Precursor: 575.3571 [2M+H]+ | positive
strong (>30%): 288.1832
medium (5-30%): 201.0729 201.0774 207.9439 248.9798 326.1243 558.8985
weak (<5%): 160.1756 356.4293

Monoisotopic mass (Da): 287.1746
What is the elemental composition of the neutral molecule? C15H21N5O
Interpreted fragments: 288.1832 C15H22N5O+; 201.0774 C10H9N4O+
What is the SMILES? CCN(Cc1ccc(C(=O)Nc2nnc[nH]2)cc1)C(C)C
Instrument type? Bruker timsTOF Pro 2
Collision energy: 20/40/60 eV combined
Collision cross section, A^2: 239.1
